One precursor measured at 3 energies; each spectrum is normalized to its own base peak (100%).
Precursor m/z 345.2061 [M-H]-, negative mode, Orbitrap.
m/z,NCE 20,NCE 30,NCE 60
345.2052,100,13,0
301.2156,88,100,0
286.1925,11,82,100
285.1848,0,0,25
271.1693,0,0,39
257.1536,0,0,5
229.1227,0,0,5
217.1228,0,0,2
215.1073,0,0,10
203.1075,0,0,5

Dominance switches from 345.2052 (C21H29O4-) to 286.1925 (C19H26O2-) across the collision energy range.
fragments	301.2156 C20H29O2-; 286.1925 C19H26O2-; 285.1848 C19H25O2-; 271.1693 C18H23O2-; 215.1073 C14H15O2-
formula	C21H30O4
np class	Terpenoids > Diterpenoids > Abietane diterpenoids
smiles	COC(=O)C12CCCC(C)(C)C1CCc1cc(C(C)C)c(O)c(O)c12
name	Methyl Carnosate
